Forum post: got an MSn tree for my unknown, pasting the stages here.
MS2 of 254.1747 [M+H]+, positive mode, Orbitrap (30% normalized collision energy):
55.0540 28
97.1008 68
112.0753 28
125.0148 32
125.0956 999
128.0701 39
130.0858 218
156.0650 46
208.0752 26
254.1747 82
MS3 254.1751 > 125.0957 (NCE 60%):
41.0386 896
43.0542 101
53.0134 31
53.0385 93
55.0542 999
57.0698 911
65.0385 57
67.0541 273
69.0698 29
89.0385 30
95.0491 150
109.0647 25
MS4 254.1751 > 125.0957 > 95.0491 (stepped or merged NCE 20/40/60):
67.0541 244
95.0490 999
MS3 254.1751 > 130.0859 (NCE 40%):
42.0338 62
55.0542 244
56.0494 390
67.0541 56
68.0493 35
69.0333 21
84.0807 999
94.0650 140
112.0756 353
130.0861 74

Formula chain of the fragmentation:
C14H24NO3+ -(C6H11NO2)-> C8H13O+ -(C2H6)-> C6H7O+
C14H24NO3+ -(C8H12O)-> C6H12NO2+
State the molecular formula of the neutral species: C14H23NO3
Propose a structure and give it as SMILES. CC1(C)C(C(=O)N2CCC(C(=O)O)CC2)C1(C)C
